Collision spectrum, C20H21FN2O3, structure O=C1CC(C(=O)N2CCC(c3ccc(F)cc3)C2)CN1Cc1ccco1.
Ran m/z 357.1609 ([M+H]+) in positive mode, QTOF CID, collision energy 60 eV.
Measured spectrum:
81.034 100
96.045 5
109.046 48
124.040 7
129.071 5
134.053 4
147.061 5
149.077 22
